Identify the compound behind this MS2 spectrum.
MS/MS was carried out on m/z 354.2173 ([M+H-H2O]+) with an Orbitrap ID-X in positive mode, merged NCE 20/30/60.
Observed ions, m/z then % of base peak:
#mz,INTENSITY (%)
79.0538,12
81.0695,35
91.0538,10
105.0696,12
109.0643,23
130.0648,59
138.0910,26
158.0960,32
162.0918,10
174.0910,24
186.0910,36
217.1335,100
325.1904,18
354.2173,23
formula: C21H29N3O3
smiles: CC(=O)NCC12CC(C(=O)NCCc3ccccc3)(C1)C1(CCNCC1)O2
